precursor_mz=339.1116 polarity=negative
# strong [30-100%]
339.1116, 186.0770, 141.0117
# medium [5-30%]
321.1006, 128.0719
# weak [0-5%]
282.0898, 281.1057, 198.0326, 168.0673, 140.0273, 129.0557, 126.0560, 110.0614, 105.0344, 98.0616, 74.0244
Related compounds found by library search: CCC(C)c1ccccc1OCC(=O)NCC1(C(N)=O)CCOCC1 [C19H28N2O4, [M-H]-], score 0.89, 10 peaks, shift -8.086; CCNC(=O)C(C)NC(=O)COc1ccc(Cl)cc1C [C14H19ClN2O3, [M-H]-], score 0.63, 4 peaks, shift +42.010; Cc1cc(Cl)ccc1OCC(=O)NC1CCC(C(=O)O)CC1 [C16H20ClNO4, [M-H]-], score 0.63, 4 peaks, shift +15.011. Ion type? [M-H]-. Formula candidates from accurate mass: C16H21ClN2O4 (-0.3 ppm), C10H13F5N8 (+1.6 ppm), C10H16N10O2S (+3.0 ppm), C7H20ClF3N8S (+4.9 ppm); 73 CHNOPSFCl formulas within 10 ppm. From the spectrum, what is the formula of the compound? C16H21ClN2O4. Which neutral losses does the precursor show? H2O (water) to 321.1006. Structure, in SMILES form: Cc1cc(Cl)ccc1OCC(=O)NCC1(C(N)=O)CCOCC1. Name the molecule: 4-{[2-(4-chloro-2-methylphenoxy)acetamido]methyl}oxane-4-carboxamide. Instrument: Bruker timsTOF Pro 2. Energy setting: stepped 20/40/60 eV. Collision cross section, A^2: 179.2.
